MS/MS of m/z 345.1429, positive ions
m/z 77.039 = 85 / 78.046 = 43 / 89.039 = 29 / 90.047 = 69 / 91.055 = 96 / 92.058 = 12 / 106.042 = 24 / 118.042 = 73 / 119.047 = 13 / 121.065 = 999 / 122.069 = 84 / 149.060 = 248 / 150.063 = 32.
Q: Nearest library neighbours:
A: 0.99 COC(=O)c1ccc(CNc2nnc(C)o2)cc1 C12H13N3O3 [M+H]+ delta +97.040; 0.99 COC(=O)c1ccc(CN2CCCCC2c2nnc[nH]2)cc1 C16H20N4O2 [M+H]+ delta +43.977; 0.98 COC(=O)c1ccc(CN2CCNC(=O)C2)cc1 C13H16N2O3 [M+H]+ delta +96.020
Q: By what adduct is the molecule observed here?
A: [M+H]+
Q: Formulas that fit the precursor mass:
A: C16H19F3N2O3 (+2.5 ppm), C18H20N2O5 (-4.6 ppm), C10H20F3N6O2P (+5.5 ppm); 71 CHNOPSFCl formulas within 10 ppm
Q: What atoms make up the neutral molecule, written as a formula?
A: C16H19F3N2O3
Q: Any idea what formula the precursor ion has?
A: C16H20F3N2O3+
Q: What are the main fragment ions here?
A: 149.060 C9H9O2+; 121.065 C8H9O+; 91.055 C7H7+
Q: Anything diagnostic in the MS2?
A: 91.055 = benzyl/tropylium, 77.039 = phenyl
Q: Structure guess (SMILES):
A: O(C)C(=O)c1ccc(CN2CCCC2C(=O)NCC(F)(F)F)cc1
Q: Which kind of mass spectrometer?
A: Bruker timsTOF Pro 2
Q: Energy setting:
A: 60 eV
Q: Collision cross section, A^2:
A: 178.6
